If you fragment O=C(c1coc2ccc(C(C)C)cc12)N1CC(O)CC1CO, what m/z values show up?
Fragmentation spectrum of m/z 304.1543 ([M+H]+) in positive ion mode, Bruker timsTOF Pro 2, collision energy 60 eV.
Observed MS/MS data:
| Mass | relative abundance | ion |
| ---: | ---: | ---: |
| 89.0392 | 4 | C7H5+ |
| 91.0550 | 7 | C7H7+ |
| 115.0552 | 41 | C9H7+ |
| 116.0628 | 29 | C9H8+ |
| 144.0581 | 100 | C10H8O+ |
| 145.0292 | 6 | C9H5O2+ |
| 172.0528 | 5 | C11H8O2+ |
| 187.0763 | 45 | C12H11O2+ |
Ion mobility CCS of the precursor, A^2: 174.8
